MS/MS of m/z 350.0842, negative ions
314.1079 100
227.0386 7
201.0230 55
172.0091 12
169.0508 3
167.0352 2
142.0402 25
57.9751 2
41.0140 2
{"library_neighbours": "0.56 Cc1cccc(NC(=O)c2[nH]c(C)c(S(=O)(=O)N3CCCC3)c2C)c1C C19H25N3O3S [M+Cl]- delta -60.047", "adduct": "[M+Cl]-", "neutral_mass": "315.1154", "formula": "C15H17N5OS", "smiles": "c1ccc2c(c1)[nH]c1nc(SCCN3CCOCC3)nnc12", "instrument": "Orbitrap ID-X", "collision_energy": "merged NCE 15/20/60"}
